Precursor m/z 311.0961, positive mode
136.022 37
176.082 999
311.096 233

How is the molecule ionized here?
[M+H]+
Formula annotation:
C16H14N4OS
Give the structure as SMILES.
O=C(NC1CN(c2ccccn2)C1)c1nc2ccccc2s1
Instrument:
Orbitrap ID-X
Which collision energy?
20% (normalized)
